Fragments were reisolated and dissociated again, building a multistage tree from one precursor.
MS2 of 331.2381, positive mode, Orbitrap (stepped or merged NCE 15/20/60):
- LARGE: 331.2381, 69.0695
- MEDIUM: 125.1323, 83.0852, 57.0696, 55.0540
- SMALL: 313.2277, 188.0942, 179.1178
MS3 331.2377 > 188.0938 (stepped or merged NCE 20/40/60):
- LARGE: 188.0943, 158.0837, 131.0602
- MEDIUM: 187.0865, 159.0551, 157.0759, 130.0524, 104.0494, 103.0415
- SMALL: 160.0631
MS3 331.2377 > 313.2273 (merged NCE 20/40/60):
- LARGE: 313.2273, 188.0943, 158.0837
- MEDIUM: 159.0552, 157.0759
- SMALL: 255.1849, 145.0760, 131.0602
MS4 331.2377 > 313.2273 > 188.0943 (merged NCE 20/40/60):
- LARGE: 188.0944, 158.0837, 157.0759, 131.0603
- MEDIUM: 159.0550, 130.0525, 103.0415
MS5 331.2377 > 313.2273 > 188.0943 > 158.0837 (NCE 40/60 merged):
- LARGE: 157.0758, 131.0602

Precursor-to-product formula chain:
C20H31N2O2+ -(C9H19O)-> C11H12N2O+
C20H31N2O2+ -(H2O)-> C20H29N2O+ -(C9H17)-> C11H12N2O+ -(CH2O)-> C10H10N2+
1. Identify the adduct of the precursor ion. [M+H]+
2. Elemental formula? C20H30N2O2
3. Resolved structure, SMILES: CCCC1CCC(C(=O)Nc2ccccc2N2CCOCC2)CC1
